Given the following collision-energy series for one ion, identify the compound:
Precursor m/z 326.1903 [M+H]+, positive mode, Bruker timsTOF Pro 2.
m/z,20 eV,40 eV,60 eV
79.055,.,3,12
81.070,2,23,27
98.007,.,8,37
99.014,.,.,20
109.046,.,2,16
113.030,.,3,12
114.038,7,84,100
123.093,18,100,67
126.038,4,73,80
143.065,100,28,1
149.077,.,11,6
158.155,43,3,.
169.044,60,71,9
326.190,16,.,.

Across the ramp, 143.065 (C6H11N2S+) is the base peak at the low end and 114.038 (C5H8NS+) at the high end.
Can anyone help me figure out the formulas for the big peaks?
169.044 C7H9N2OS+, 158.155 C9H20NO+, 143.065 C6H11N2S+, 126.038 C6H8NS+, 123.093 C7H11N2+, 114.038 C5H8NS+, 113.030 C5H7NS+, 99.014 C4H5NS+
Based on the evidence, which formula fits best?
C16H27N3O2S
Deduced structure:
CC(C)OC1CCC(NC(=O)NCC(C)c2nccs2)CC1
